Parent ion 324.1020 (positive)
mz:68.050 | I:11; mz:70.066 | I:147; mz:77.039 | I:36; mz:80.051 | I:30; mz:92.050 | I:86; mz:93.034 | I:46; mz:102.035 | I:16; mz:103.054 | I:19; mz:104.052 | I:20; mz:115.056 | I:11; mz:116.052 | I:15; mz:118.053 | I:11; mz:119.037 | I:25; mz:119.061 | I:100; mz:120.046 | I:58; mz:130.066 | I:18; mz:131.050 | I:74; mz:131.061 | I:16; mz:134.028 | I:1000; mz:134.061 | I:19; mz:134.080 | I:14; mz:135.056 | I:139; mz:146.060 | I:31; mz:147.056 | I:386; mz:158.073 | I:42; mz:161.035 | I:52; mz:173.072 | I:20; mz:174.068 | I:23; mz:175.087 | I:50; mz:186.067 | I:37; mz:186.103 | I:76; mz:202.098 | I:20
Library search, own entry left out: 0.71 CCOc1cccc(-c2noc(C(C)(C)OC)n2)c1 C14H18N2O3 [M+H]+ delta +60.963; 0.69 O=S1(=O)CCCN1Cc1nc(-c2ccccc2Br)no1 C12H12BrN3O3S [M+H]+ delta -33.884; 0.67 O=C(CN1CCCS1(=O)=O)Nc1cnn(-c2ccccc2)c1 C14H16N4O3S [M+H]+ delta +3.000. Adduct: [M+H]+. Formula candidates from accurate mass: C14H17N3O4S (+2.3 ppm), C13H22ClNO4S (-3.4 ppm), C11H21N3O4S2 (-8.1 ppm), C13H20F2NO2PS (+8.3 ppm); 65 CHNOPSFCl formulas within 10 ppm. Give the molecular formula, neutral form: C14H17N3O4S. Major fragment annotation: 186.103 C11H12N3+, 175.087 C10H11N2O+, 161.035 C8H5N2O2+, 147.056 C8H7N2O+, 135.056 C7H7N2O+, 134.028 C4H8NO2S+, 119.061 C7H7N2+, 70.066 C4H8N+. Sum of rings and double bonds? 8. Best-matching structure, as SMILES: CCOc1ccccc1-c1noc(CN2CCCS2(=O)=O)n1. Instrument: Bruker timsTOF Pro 2. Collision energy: 60 eV. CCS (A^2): 168.0.
